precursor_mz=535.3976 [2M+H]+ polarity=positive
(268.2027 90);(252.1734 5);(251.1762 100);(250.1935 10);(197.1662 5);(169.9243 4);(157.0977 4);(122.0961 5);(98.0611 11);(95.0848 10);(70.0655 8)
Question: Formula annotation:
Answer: C14H25N3O2
Question: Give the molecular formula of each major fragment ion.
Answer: 268.2027 C14H26N3O2+, 251.1762 C14H23N2O2+, 250.1935 C14H24N3O+, 98.0611 C5H8NO+, 95.0848 C7H11+
Question: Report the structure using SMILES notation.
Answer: C1(C)CCCN(C(=O)C2CCN(C(C)=O)C2)C1CN
Question: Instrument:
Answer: Bruker timsTOF Pro 2
Question: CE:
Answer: 60 eV
Question: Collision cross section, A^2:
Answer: 232.8
